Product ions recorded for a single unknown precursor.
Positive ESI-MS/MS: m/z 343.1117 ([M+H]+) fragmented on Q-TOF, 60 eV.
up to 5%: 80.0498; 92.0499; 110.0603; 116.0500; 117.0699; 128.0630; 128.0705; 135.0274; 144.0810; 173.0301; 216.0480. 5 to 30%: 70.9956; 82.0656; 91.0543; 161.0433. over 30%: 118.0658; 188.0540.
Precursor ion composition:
C18H19N2O3S+
What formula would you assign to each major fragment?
188.0540 C11H10NS+; 118.0658 C8H8N+; 82.0656 C5H8N+
Which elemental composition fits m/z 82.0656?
C5H8N+
Mass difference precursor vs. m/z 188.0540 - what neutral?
C7H9NO3
Give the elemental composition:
C18H18N2O3S
Substructures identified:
carboxylic acid; amide; benzene ring; piperidine; pyrrolidine; thiazole
SMILES:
Cc1ccc(-c2nc(CC(=O)N3CC4C(C3)C4C(=O)O)cs2)cc1
Can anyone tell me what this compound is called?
(1R,5S,6R)-3-{2-[2-(4-methylphenyl)-1,3-thiazol-4-yl]acetyl}-3-azabicyclo[3.1.0]hexane-6-carboxylic acid
